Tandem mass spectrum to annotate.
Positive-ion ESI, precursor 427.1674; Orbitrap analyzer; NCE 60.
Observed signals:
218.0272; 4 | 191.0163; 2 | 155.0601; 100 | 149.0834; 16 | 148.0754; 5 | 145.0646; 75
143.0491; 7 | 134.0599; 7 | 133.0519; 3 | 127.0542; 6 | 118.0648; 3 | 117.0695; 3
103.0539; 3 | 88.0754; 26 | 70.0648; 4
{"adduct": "[M+H]+", "precursor_ion": "C23H27N2O4S+", "fragments": "149.0834 C9H11NO+; 145.0646 C10H9O+; 88.0754 C4H10NO+", "formula": "C23H26N2O4S", "groups": "methoxy; tertiary amine; sulfonamide; benzene ring; morpholine", "smiles": "COc1cccc(C(CNS(=O)(=O)c2cccc3ccccc23)N2CCOCC2)c1"}
